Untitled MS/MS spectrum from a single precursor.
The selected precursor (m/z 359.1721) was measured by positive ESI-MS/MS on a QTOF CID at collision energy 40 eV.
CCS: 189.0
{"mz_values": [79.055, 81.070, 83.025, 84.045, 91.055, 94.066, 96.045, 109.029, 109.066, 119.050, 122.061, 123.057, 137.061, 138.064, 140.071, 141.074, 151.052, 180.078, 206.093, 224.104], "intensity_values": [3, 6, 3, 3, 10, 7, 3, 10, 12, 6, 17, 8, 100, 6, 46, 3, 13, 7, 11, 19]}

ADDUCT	[M+H]+
NEUTRAL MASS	358.1641
PRECURSOR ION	C18H23N4O4+
FRAGMENTS	206.093 C10H12N3O2+; 151.052 C7H7N2O2+; 137.061 C8H9O2+; 123.057 C6H7N2O+; 122.061 C7H8NO+; 109.066 C7H9O+; 94.066 C6H8N+; 91.055 C7H7+
FORMULA	C18H22N4O4
RDBE	10
GROUPS	amide; lactam; furan
SMILES	Cc1noc(C2CC(=O)N(C3CN(C(=O)c4occc4C(C)C)C3)C2)n1
